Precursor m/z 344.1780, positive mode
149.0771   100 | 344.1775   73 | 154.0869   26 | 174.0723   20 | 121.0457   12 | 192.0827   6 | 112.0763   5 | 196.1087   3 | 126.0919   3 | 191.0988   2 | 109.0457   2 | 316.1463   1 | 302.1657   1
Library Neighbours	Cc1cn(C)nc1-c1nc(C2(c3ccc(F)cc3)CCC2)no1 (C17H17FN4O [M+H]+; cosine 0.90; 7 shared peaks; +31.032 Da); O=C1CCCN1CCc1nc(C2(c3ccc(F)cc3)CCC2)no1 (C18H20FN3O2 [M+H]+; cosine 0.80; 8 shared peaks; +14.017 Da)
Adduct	[M+H]+
Formula	C19H22FN3O2
Precursor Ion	C19H23FN3O2+
Fragments	196.1087 C9H14N3O2+; 149.0771 C10H10F+; 121.0457 C8H6F+; 112.0763 C6H10NO+
Smiles	CC(=O)N1CCCC(c2nc(C3(c4ccc(F)cc4)CCC3)no2)C1
Instrument	Bruker timsTOF Pro 2
Collision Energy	20 eV
Ccs	174.7
